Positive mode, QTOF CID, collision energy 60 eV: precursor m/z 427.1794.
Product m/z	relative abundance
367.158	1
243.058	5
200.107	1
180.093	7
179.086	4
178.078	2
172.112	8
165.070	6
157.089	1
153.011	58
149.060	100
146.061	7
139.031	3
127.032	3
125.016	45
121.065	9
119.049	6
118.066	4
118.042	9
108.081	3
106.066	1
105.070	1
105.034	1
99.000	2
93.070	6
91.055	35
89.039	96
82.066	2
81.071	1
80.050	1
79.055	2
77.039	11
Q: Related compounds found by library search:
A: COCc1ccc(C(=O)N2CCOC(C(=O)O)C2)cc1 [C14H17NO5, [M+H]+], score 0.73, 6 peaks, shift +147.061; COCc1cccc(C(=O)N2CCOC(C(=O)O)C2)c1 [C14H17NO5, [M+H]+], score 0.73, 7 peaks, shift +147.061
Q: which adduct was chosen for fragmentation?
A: [M+H]+
Q: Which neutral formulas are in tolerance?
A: C18H32Cl2F4O2 (+1.3 ppm), C24H27ClN2O3 (+2.6 ppm), C16H28ClF5N2O3 (+3.0 ppm), C13H25F2N8O4P (+3.9 ppm), C11H29ClF2N8O3S (-4.4 ppm); 168 CHNOPSFCl formulas within 10 ppm
Q: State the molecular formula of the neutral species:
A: C24H27ClN2O3
Q: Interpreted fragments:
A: 153.011 C8H6ClO+, 149.060 C9H9O2+, 125.016 C7H6Cl+, 91.055 C7H7+, 89.039 C7H5+
Q: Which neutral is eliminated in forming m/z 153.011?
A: C16H22N2O2
Q: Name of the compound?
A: 3-chloro-N-{6-[4-(methoxymethyl)benzoyl]-6-azaspiro[3.4]octan-2-yl}-4-methylbenzamide
Q: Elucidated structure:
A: COCc1ccc(C(=O)N2CCC3(CC(NC(=O)c4ccc(C)c(Cl)c4)C3)C2)cc1
